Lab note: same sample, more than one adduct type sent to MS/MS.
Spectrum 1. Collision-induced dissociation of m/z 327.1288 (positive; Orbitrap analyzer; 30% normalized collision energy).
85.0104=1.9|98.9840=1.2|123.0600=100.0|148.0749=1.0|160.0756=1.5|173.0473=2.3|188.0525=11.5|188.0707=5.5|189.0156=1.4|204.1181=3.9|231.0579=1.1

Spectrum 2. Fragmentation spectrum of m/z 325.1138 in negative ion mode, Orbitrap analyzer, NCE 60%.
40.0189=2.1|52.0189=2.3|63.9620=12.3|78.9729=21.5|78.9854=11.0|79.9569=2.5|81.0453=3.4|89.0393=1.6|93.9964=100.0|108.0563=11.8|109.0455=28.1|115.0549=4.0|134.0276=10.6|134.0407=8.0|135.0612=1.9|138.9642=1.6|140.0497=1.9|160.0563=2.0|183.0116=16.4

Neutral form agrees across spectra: 326.1215 from 327.1288 as [M+H]+; 326.1211 from 325.1138 as [M-H]-.
Q: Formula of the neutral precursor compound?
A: C14H19FN4O2S
Q: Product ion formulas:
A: from the [M+H]+ precursor, 123.0600 C8H8F+
Q: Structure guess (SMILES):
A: Cc1cc(F)ccc1Cn1cc(C(C)(C)NS(C)(=O)=O)nn1
